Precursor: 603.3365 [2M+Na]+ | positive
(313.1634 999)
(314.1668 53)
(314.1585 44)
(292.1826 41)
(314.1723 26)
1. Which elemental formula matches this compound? C15H22N4O2
2. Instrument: Bruker timsTOF Pro 2
3. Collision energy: 20 eV
4. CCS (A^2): 236.4
